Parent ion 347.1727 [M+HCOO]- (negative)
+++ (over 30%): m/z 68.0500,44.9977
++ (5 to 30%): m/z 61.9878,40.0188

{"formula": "C16H22N4O2", "fragments": "40.0188 C2H2N-", "smiles": "CCn1nncc1C(=O)NC(C)c1ccc(OC(C)C)cc1", "instrument": "Orbitrap ID-X", "collision_energy": "60% (normalized)"}
